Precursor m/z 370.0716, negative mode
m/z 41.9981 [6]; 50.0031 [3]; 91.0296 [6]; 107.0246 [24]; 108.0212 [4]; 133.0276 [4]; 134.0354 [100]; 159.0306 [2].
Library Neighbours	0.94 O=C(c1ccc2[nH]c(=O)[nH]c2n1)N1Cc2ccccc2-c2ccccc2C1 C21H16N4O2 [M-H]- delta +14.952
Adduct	[M-H]-
Formula	C17H14ClN5O3
Fragments	134.0354 C6H4N3O-, 107.0246 C5H3N2O-, 41.9981 CNO-
Diagnostic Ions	41.9981 = cyanate
Smiles	O=C(NC1CCN(c2cccc(Cl)c2)C1=O)c1ccc2[nH]c(=O)[nH]c2n1
Instrument	Orbitrap ID-X
Collision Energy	NCE 60%
